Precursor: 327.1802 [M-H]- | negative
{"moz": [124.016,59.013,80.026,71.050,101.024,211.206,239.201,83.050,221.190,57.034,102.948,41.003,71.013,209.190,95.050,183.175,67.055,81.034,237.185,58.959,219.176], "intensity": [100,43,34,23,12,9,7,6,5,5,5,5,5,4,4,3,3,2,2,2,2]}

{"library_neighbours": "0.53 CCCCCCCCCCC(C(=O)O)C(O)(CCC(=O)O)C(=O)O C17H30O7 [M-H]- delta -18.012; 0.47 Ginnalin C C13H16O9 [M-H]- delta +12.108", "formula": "C17H28O6", "fragments": "124.016 C6H4O3-; 80.026 C5H4O-; 59.013 C2H3O2-", "diagnostic_ions": "59.013 = acetate or sugar cross-ring ion", "rdbe": "4", "groups": "carboxylic acid, lactone, long alkyl chain", "smiles": "CCCCCCCCCCC(C(=O)O)C1(C(=O)O)CCC(=O)O1", "name": "Spiculisporic acid", "instrument": "Orbitrap ID-X", "collision_energy": "60% (normalized)"}
